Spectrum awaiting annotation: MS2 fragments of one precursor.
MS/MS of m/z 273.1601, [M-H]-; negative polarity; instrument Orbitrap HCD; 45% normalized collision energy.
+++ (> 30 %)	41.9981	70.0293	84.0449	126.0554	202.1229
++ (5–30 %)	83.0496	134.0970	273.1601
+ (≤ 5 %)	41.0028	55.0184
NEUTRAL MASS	274.1681
PRECURSOR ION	C16H21N2O2-
FRAGMENTS	202.1229 C13H16NO-; 126.0554 C6H8NO2-; 84.0449 C4H6NO-; 70.0293 C3H4NO-; 41.9981 CNO-
DIAGNOSTIC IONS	41.9981 = cyanate
FORMULA	C16H22N2O2
RDBE	7
GROUPS	amide, lactam, benzene ring
SMILES	CCc1cc(NC(=O)C2(C)CCC(=O)NC2)ccc1C
